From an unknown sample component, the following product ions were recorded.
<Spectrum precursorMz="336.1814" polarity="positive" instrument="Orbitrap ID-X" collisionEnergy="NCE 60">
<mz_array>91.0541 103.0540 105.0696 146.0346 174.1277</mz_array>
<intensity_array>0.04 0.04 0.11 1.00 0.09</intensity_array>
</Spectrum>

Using [M+H]+, the arithmetic 336.1814 - 1.0073 gives 335.1741 Da for M.
Neutral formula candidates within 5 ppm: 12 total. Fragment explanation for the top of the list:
C19H29NS2 -0.1 ppm, 21%
C19H21N5O -1.5 ppm, 100%
C11H23ClFN9 -2.3 ppm, 97%
C14H21F4N5 +2.4 ppm, 21%
C16H22FN5O2 -4.9 ppm, 100%
Equal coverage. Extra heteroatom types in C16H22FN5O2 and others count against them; C19H21N5O stands (-1.5 ppm, RDBE 12).
Given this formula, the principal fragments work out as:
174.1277 C12H16N+, loss of C7H6N4O
146.0346 C7H4N3O+, loss of C12H18N2
105.0696 C8H9+, loss of C11H13N5O
103.0540 C8H7+, loss of C11H15N5O
91.0541 C7H7+, loss of C12H15N5O; benzyl/tropylium
Record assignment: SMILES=O=C(NC(CN1CCCC1)c1ccccc1)c1cnn2ccncc12; formula=C19H21N5O
